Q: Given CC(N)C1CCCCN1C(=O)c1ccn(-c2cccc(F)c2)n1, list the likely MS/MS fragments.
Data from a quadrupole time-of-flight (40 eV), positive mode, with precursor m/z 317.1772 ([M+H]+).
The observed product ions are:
ions = {
    84.082: 3.2,
    93.071: 2.0,
    95.087: 19.5,
    112.113: 29.3,
    189.047: 100.0,
    299.167: 10.4,
    300.153: 14.5
}
Collision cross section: 181.8
